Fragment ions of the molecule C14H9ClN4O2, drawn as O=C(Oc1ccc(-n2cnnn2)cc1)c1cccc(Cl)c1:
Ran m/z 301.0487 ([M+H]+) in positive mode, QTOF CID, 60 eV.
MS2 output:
strong (>30%): 111.0001 [C6H4Cl+]
medium (5-30%): 75.0235 [C6H3+] 74.0156 [C6H2+]
Collision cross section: 282.0
